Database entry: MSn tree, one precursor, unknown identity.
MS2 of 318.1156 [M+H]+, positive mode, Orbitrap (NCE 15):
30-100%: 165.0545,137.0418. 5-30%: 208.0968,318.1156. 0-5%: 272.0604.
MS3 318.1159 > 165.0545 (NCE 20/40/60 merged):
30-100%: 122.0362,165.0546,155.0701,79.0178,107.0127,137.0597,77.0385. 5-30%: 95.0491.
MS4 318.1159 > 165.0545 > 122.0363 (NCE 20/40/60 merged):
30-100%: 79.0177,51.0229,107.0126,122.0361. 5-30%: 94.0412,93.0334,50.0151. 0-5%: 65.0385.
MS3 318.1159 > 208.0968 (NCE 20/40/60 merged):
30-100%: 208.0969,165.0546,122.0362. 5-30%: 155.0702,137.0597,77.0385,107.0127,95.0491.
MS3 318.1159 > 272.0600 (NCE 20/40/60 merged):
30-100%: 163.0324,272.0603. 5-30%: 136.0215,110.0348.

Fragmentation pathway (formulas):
C17H20NO3S+ -(C8H11NS)-> C9H9O3+ -(C2H3O)-> C7H6O2+
C17H20NO3S+ -(C6H6S)-> C11H14NO3+
Formula: C17H19NO3S
Smiles: COc1cc(OC)cc(C(=O)NCCSc2ccccc2)c1
Name: 3,5-dimethoxy-N-[2-(phenylsulfanyl)ethyl]benzamide
